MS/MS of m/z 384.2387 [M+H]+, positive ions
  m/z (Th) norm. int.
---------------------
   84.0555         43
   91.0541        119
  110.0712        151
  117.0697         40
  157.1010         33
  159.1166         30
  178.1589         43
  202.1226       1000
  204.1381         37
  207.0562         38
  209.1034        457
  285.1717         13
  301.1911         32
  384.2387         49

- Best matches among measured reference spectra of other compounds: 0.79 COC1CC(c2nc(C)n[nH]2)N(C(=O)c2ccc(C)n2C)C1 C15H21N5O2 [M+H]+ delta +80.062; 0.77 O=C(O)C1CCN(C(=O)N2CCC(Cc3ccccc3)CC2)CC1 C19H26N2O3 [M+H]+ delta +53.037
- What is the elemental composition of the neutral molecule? C21H29N5O2
- Assign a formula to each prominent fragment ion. 209.1034 C9H13N4O2+, 202.1226 C13H16NO+, 110.0712 C5H8N3+
- Is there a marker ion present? 91.0541 = benzyl/tropylium
- In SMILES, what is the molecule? COC1CC(c2nncn2C)N(C(=O)N2CCC(Cc3ccccc3)CC2)C1
- Instrument: Orbitrap ID-X
- Collision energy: NCE 30%
